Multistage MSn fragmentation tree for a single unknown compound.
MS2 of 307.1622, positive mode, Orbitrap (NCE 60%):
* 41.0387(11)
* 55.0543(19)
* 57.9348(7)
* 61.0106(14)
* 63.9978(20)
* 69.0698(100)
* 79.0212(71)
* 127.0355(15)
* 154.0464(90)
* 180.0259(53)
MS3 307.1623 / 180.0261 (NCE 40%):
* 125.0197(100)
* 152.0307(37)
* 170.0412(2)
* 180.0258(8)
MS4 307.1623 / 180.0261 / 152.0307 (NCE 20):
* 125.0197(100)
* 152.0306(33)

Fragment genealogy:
C17H21F2N2O+, minus C8H17N gives C9H4F2NO+, minus CO gives C8H4F2N+
ADDUCT	[M+H]+
FORMULA	C17H20F2N2O
SMILES	Fc1cc(F)c2cc(C(=O)NC3CCC(C)(C)CC3)[nH]c2c1
